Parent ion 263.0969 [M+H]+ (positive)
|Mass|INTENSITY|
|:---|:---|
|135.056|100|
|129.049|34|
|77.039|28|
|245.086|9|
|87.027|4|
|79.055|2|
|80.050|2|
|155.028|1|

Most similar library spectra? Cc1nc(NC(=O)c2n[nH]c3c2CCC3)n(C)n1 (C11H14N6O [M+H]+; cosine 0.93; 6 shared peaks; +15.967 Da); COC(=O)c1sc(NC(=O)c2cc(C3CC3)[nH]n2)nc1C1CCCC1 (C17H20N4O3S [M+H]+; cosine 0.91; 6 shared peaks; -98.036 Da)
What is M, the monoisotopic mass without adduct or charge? 262.0888
Neutral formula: C12H14N4OS
Precursor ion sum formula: C12H15N4OS+
double_bond_equivalents: 8
Any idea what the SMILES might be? Cc1nc(NC(=O)c2cc(C3CC3)[nH]n2)sc1C
Which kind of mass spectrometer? Bruker timsTOF Pro 2
CE: 40 eV
CCS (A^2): 160.3
